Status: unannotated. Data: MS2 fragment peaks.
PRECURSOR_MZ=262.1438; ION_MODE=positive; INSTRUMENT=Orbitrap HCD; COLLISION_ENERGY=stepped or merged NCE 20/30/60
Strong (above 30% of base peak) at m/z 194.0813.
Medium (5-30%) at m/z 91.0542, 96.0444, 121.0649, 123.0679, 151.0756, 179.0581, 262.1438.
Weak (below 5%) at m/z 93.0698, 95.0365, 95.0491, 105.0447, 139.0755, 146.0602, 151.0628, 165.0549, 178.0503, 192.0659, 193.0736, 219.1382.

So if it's [M+H]+, the molecule itself is 262.1438 - 1.0073 = 261.1365 Da.
Even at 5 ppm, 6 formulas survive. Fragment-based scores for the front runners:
C15H19NO3 +0.1 ppm, 99%
C13H21F2NS +0.9 ppm, 65%
C8H19N7OS -2.5 ppm, 27%
C9H20N5O2P +4.1 ppm, 36%
Under C15H19NO3, m/z 121.0649 reads as C8H9O+; under C13H21F2NS it has no valid formula.
Going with C15H19NO3 here - most fragments fit it, +0.1 ppm off, RDBE 7.
Sub-formulas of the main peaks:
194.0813 C10H12NO3+, loss of isoprene (C5H8)
179.0581 C9H9NO3+, loss of C6H11
165.0549 C9H9O3+, loss of C6H11N
151.0756 C9H11O2+, loss of C6H9NO
151.0628 C8H9NO2+, loss of C7H11O
146.0602 C9H8NO+, loss of C6H12O2
121.0649 C8H9O+, loss of C7H11NO2
93.0698 C7H9+, loss of C8H11NO3
91.0542 C7H7+, loss of C8H13NO3; benzyl/tropylium
Q: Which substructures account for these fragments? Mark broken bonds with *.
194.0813 *Oc1cc2c(c(OC)c1C)CNC2=O
146.0602 *c1cc2c(c(*)c1C)CNC2=O
Biosynthetic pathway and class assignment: Alkaloids > Pseudoalkaloids
Organism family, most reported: Pleosporaceae
Answer: Zinnimidine; C15H19NO3; COc1c(C)c(OCC=C(C)C)cc2c1CNC2=O
